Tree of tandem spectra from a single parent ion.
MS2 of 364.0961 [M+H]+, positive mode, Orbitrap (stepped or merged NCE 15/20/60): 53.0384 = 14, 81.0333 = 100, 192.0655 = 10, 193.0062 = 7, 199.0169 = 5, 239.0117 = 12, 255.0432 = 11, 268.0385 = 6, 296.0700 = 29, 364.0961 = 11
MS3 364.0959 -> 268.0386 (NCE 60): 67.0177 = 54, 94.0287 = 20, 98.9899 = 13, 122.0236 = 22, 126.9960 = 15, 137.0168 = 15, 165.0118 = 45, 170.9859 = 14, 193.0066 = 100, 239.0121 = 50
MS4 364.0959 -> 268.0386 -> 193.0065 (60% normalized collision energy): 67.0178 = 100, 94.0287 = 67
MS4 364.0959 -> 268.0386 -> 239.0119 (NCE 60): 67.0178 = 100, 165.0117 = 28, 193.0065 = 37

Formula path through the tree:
C16H18N3O5S+ -(C6H8O)-> C10H10N3O4S+ -(C2H5NO2)-> C8H5N2O2S+
C16H18N3O5S+ -(C6H8O)-> C10H10N3O4S+ -(CH3N)-> C9H7N2O4S+
FORMULA: C16H17N3O5S
SMILES: C(c1ccco1)N1CC(C(=O)Nc2nc(C(=O)OCC)cs2)CC1=O
